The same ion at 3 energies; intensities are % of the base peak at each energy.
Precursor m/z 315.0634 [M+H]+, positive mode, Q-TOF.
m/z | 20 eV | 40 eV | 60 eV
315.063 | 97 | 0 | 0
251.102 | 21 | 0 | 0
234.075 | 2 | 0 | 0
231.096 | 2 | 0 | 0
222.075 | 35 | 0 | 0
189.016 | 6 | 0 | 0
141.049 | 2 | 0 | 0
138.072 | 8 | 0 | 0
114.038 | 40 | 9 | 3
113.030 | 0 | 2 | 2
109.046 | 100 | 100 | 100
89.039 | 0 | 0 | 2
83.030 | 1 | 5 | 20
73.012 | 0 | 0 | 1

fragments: 109.046 C7H6F+
formula: C13H15FN2O2S2
smiles: Cc1cnc(CCNS(=O)(=O)Cc2ccccc2F)s1
